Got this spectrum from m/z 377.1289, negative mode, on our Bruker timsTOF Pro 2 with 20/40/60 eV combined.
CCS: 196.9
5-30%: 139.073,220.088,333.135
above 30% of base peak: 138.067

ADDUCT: [M-H]-
FORMULA: C17H22N4O4S
SMILES: O=C(CN1CCN(S(=O)(=O)Cc2noc3ccccc23)CC1)NC1CC1
